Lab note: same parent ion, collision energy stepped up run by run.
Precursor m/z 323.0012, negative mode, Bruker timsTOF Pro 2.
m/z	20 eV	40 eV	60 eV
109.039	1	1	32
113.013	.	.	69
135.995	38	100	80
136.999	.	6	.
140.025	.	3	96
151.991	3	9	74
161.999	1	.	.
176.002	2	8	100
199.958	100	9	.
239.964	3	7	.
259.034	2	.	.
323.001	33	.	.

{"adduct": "[M-H]-", "fragments": "199.958 C7H3ClNO2S-; 135.995 C7H3ClN-", "formula": "C12H9ClN4O3S", "smiles": "c1c(C#N)ccc(S(=O)(=O)Nc2noc(C3CC3)n2)c1Cl"}
